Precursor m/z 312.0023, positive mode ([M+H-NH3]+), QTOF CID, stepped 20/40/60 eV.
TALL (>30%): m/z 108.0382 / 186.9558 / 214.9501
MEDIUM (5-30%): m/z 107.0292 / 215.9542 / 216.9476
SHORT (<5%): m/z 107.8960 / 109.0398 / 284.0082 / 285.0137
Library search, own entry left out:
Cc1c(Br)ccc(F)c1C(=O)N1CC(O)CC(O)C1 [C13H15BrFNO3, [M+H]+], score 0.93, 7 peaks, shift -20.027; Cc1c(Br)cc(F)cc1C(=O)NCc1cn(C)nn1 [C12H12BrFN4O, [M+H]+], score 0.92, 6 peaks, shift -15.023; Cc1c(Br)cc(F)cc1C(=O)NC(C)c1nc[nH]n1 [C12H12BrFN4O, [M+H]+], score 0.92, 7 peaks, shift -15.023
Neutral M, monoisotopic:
328.0223
Formula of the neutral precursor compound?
C13H14BrFN2O2
Interpret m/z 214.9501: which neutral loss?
C5H7NO
Structure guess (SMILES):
Cc1c(Br)cc(F)cc1C(=O)NC1(C(N)=O)CCC1
